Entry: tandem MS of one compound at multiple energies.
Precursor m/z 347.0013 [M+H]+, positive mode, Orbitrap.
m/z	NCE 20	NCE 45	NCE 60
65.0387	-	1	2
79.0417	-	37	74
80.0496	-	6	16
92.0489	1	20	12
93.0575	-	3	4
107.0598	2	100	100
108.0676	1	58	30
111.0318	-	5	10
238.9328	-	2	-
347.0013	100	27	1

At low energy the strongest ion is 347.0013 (C13H13Cl2N2O3S+), but at high energy 107.0598 (C6H7N2+) outgrows it.
{"fragments": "108.0676 C6H8N2+; 107.0598 C6H7N2+; 92.0489 C6H6N+; 80.0496 C5H6N+; 79.0417 C5H5N+", "formula": "C13H12Cl2N2O3S", "smiles": "COc1c(S(=O)(=O)NCc2cccnc2)ccc(Cl)c1Cl", "name": "3,4-dichloro-2-methoxy-N-(pyridin-3-ylmethyl)benzenesulfonamide"}
